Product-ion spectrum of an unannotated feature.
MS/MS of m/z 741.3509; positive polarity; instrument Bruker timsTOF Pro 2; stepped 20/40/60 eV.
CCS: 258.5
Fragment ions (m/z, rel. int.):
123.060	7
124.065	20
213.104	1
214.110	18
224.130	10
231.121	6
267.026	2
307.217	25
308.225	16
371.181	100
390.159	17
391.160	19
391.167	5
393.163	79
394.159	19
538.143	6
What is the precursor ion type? [2M+H]+. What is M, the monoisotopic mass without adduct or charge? 370.1726. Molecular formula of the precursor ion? C36H55F2N4O6S2+. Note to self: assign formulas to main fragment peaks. 123.060 C8H8F+. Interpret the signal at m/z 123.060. C8H8F+. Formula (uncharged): C18H27FN2O3S. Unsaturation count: 6. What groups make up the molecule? amide; sulfonamide; benzene ring; piperidine; aryl fluoride. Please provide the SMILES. Cc1ccc(CS(=O)(=O)N2CCCC(CNC(=O)C(C)C)C2)c(F)c1. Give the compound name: N-({1-[(2-fluoro-4-methylphenyl)methanesulfonyl]piperidin-3-yl}methyl)-2-methylpropanamide.
